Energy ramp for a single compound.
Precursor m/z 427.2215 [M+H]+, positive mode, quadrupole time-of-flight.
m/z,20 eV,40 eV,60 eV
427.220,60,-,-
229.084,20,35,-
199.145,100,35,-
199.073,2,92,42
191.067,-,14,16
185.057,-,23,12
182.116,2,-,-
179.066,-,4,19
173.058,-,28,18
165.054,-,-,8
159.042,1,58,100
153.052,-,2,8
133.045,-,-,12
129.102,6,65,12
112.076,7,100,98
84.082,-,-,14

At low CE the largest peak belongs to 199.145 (C10H19N2O2+); by high CE, 159.042 (C8H6F3+) is largest.
Fragments: 229.084 C12H12F3O+, 199.145 C10H19N2O2+, 199.073 C11H10F3+, 191.067 C12H9F2+, 185.057 C10H8F3+, 179.066 C11H9F2+, 173.058 C9H8F3+, 159.042 C8H6F3+
Formula: C22H29F3N2O3
Smiles: CC(C)C(=O)N1CCC(C(=O)NC2(c3cccc(C(F)(F)F)c3)CCOCC2)CC1
